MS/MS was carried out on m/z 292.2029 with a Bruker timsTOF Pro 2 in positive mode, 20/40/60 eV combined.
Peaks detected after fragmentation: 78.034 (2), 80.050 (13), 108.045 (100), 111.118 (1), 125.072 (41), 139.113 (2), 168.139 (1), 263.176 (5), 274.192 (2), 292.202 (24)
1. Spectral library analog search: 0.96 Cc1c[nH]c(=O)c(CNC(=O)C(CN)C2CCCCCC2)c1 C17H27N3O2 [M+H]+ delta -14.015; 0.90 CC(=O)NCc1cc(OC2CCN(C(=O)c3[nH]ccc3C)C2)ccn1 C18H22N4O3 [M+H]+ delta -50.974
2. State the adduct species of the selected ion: [M+H]+
3. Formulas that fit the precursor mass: C13H26FN3O3 (-0.7 ppm), C16H25N3O2 (+3.3 ppm), C11H26ClN7 (+6.2 ppm), C13H29N3O2S (-8.3 ppm); 9 CHNOPSFCl formulas within 10 ppm
4. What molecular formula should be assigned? C16H25N3O2
5. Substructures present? amide; primary amine; pyridine
6. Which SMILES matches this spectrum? NCC(C(=O)NCc1ccc[nH]c1=O)C1CCCCCC1
